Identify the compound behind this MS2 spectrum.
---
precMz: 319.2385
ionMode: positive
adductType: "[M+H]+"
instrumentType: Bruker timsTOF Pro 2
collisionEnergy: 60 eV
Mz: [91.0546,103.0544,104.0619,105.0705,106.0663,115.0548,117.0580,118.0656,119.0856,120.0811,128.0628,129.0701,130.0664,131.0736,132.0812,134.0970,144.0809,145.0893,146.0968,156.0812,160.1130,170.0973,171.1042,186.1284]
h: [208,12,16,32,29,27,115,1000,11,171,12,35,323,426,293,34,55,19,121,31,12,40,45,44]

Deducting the [M+H]+ adduct from the precursor gives 319.2385 - 1.0073 = 318.2312 Da.
Taking C19H30N2O2 from the 11 candidates at 10 ppm (+1.6 ppm error, RDBE 6).
So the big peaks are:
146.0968 C10H12N+, loss of C9H19NO2
144.0809 C10H10N+, loss of C9H21NO2
132.0812 C9H10N+, loss of C10H21NO2
131.0736 C9H9N+, loss of C10H22NO2
130.0664 C9H8N+, loss of C10H23NO2
120.0811 C8H10N+, loss of C11H21NO2
118.0656 C8H8N+, loss of C11H23NO2
117.0580 C8H7N+, loss of C11H24NO2
91.0546 C7H7+, loss of C12H24N2O2; benzyl/tropylium
Putative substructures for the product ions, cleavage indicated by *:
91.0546 *Cc1ccccc1*
Candidate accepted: CC1CN(c2ccccc2CNC2CCCC2CO)CC(C)O1, C19H30N2O2.
